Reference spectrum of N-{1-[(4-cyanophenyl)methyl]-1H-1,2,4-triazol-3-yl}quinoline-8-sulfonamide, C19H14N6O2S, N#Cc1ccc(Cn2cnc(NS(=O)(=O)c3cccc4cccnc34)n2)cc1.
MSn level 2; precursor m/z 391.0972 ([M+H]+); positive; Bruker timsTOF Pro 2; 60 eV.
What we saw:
75.0239 3
77.0394 7
101.0391 20
102.0379 4
116.0501 7
128.0500 100
